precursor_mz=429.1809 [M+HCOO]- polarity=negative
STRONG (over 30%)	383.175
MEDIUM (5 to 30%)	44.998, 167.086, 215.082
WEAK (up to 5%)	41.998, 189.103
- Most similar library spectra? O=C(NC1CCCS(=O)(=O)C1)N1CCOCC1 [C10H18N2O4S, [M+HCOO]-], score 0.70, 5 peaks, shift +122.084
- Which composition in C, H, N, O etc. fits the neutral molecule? C25H24N2O2
- Annotated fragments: 383.175 C25H23N2O2-, 215.082 C12H11N2O2-, 167.086 C13H11-
- Proposed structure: C(=O)(NCCc1c[nH]c2ccc(OC)cc12)C(c1ccccc1)c1ccccc1
- Instrument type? Orbitrap ID-X
- Energy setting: 15% (normalized)
